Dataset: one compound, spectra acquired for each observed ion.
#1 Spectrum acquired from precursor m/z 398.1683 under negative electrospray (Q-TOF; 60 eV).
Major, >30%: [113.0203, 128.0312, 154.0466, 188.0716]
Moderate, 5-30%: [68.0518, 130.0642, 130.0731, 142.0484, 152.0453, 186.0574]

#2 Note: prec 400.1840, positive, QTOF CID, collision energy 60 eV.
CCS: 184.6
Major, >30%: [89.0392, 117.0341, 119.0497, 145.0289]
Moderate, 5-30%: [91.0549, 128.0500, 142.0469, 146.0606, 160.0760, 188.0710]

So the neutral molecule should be 399.1756 from 398.1683 as [M-H]-, 399.1767 from 400.1840 as [M+H]+.
formula: C22H23F2N3O2
fragments: from the [M-H]- precursor, 188.0716 C11H10NO2-, 154.0466 C8H6F2N-, 142.0484 C7H6F2N-, 128.0312 C6H4F2N-, 113.0203 C6H3F2-
smiles: CN1CC(C(=O)N2CCCN(c3ccc(F)c(F)c3)CC2)c2ccccc2C1=O
